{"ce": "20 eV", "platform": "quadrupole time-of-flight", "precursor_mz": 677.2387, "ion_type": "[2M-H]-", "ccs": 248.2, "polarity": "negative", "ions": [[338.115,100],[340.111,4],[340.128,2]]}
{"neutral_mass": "339.1237", "formula": "C17H22ClNO4", "fragments": "338.115 C17H21ClNO4-"}
